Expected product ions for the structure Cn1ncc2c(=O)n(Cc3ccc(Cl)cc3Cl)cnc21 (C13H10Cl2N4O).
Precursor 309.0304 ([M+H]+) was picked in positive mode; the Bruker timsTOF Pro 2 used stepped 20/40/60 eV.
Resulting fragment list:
strong (>30%): 158.977 [C7H5Cl2+] 309.031 [C13H11Cl2N4O+]
medium (5-30%): 89.039 [C7H5+] 108.056 123.000 [C7H4Cl+] 124.008 [C7H5Cl+]
CCS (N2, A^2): 169.9
